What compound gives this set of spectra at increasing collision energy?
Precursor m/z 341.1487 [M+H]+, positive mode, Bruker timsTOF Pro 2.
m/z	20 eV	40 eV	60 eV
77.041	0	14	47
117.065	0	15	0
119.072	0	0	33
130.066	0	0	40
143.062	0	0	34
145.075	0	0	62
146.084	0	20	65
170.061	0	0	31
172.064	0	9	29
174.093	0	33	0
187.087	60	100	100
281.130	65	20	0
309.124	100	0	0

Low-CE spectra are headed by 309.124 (C18H17N2O3+); high-CE spectra are headed by 187.087 (C11H11N2O+).
1. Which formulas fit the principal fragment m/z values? 309.124 C18H17N2O3+, 281.130 C17H17N2O2+, 187.087 C11H11N2O+, 174.093 C11H12NO+, 172.064 C10H8N2O+, 170.061 C11H8NO+, 146.084 C9H10N2+, 143.062 C9H7N2+
2. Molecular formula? C19H20N2O4
3. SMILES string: COCN1C(=O)CCc2cc(NC(=O)COc3ccccc3)ccc21
